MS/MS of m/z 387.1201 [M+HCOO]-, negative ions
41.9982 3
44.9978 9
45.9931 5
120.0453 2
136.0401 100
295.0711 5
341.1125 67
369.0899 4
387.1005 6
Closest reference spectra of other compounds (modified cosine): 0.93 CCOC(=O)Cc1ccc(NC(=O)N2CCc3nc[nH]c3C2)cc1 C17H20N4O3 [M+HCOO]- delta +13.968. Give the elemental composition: C18H18N2O5. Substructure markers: 41.9982 = cyanate. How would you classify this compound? Organic acids and derivatives > Carboxylic acids and derivatives > Amino acids, peptides, and analogues. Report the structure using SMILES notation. c1ccccc1C(=O)NC(Cc1ccc([N+](=O)[O-])cc1)C(=O)OCC. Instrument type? Orbitrap ID-X. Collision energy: NCE 15/20/60 merged.
